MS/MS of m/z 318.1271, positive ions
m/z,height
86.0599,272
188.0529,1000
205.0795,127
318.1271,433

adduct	[M+H]+
candidate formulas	C16H19N3O2S (+0.1 ppm), C10H18F3N3O5 (-0.1 ppm), C18H20ClNO2 (+4.9 ppm); 24 CHNOPSFCl formulas within 5 ppm
formula	C16H19N3O2S
fragments	205.0795 C11H13N2S+; 188.0529 C11H10NS+; 86.0599 C4H8NO+
smiles	Cc1ncsc1-c1ccc(CNC(=O)C2CC(O)CN2)cc1
instrument	Orbitrap ID-X
collision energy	NCE 20%
